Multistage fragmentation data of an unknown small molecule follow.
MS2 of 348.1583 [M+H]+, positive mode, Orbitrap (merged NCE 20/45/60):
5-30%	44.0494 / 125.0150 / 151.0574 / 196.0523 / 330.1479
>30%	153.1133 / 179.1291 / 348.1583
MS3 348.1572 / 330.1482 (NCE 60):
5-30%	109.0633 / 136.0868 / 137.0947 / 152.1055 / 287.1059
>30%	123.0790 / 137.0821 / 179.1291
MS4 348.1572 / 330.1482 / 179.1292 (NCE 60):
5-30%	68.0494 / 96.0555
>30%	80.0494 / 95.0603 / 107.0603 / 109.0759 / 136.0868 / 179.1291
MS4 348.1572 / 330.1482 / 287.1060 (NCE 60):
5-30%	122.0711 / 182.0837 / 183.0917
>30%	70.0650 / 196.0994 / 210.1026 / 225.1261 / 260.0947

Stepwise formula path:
C17H23ClN5O+, minus H2O gives C17H21ClN5+, minus C8H6ClN gives C9H15N4+
C17H23ClN5O+, minus H2O gives C17H21ClN5+, minus C2H5N gives C15H16ClN4+
formula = C17H22ClN5O
smiles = Cc1cc(N(C)C)nc(NCCNC(=O)Cc2ccc(Cl)cc2)n1
